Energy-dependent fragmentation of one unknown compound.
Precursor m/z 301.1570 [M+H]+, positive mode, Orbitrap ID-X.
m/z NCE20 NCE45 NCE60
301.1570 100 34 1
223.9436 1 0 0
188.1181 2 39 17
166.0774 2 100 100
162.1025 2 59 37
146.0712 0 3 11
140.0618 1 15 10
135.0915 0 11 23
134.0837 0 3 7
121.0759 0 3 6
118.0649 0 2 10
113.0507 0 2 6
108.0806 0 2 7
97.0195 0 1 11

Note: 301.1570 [C15H18FN6+] is the top peak at low CE, replaced by 166.0774 [C8H9FN3+] once the energy is high.
formula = C15H17FN6
smiles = N1(c2ncncc2F)CCN(c2cc(C3CC3)ncn2)CC1
